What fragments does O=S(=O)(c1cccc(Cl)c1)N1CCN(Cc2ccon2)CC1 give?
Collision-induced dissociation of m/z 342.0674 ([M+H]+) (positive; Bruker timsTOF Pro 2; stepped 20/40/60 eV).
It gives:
30-100%:
273.046 [C11H14ClN2O2S+], 342.068 [C14H17ClN3O3S+]
5-30%:
83.061 [C4H7N2+], 85.076 [C4H9N2+], 97.076 [C5H9N2+], 125.071 [C6H9N2O+]
0-5%:
82.053 [C4H6N2+], 83.037 [C4H5NO+], 84.069 [C4H8N2+], 111.000 [C6H4Cl+]
CCS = 177.7
